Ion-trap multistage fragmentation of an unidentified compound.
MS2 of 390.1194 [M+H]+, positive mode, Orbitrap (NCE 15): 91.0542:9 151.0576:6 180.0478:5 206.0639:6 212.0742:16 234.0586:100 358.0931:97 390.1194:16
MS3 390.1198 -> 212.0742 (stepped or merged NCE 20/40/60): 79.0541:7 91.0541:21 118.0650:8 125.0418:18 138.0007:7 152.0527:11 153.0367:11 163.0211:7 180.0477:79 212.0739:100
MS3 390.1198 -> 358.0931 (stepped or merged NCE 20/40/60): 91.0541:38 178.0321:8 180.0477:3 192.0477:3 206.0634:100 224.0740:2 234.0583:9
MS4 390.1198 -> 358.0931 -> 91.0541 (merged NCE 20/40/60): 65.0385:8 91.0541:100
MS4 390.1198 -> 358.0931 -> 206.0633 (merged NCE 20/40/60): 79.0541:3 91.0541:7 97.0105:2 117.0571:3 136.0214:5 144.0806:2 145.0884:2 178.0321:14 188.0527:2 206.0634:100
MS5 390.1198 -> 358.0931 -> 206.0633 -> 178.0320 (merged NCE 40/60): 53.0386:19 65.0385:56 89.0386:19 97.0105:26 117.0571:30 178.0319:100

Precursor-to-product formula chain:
C20H24NO3S2+ -(C10H10OS)-> C10H14NO2S+
C20H24NO3S2+ -(CH4O)-> C19H20NO2S2+ -(C12H13NO2S2)-> C7H7+
C20H24NO3S2+ -(CH4O)-> C19H20NO2S2+ -(C8H8OS)-> C11H12NOS+ -(C2H4)-> C9H8NOS+
Q: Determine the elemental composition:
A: C20H23NO3S2
Q: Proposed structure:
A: COC(=O)c1c(NC(=O)C(C)SCc2ccccc2)sc2c1CCCC2
Q: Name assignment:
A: methyl 2-{[2-(benzylsulfanyl)propanoyl]amino}-4,5,6,7-tetrahydro-1-benzothiophene-3-carboxylate
